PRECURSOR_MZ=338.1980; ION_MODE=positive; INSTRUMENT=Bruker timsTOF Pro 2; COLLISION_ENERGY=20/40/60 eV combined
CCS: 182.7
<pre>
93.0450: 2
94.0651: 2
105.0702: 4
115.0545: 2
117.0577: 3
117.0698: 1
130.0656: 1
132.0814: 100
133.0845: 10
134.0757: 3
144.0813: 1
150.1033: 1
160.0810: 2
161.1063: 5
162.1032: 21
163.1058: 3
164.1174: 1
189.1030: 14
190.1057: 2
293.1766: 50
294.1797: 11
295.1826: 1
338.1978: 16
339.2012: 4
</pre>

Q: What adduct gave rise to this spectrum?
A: [M+H]+
Q: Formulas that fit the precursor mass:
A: C19H23N5O (+1.4 ppm), C15H31NO5S (-4.7 ppm), C16H27N5OS (-8.6 ppm); 24 CHNOPSFCl formulas within 10 ppm
Q: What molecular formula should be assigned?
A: C19H23N5O
Q: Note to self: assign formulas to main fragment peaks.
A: 293.1766 C18H21N4+, 162.1032 C9H12N3+, 132.0814 C9H10N+
Q: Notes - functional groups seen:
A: amide; tertiary amine; benzene ring
Q: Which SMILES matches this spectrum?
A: c1cccc2c1C(C(N)=O)N(Cc1nnc(C3CC3)n1C1CC1)CC2
